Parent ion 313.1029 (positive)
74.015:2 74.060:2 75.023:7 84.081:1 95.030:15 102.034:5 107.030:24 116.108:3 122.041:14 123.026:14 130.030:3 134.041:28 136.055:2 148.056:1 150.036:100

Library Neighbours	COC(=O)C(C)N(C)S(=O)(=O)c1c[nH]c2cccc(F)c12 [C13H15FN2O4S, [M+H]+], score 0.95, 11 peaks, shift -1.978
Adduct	[M+H]+
Formula	C14H17FN2O3S
Fragments	134.041 C8H5FN+
Smiles	CC1COCCN(S(=O)(=O)c2c[nH]c3cccc(F)c23)C1
Instrument	Bruker timsTOF Pro 2
Collision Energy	60 eV
